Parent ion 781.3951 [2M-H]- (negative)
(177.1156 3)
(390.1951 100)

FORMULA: C22H25N5O2
FRAGMENTS: 390.1951 C22H24N5O2-; 177.1156 C9H13N4-
SMILES: CCc1nc(C2CCN(C(=O)c3cccc(OCc4cccnc4)c3)CC2)n[nH]1
INSTRUMENT: Bruker timsTOF Pro 2
COLLISION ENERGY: 20/40/60 eV combined
CCS: 277.5
